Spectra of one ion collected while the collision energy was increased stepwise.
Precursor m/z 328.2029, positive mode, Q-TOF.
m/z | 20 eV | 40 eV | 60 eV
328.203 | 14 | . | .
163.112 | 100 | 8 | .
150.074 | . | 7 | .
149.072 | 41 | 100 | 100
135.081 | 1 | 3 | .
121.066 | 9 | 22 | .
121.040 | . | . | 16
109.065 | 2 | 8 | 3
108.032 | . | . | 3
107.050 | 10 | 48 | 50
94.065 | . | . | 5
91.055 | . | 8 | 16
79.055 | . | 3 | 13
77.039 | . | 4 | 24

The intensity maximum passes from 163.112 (C11H15O+) at low energy to 149.072 (C8H9N2O+) at high energy.
adduct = [M+H]+
fragments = 163.112 C11H15O+, 149.072 C8H9N2O+, 121.066 C8H9O+, 121.040 C6H5N2O+, 107.050 C7H7O+, 91.055 C7H7+, 79.055 C6H7+, 77.039 C6H5+
formula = C19H25N3O2
smiles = CC(C)COc1ccccc1CNC(=O)c1cnn2c1CCCC2
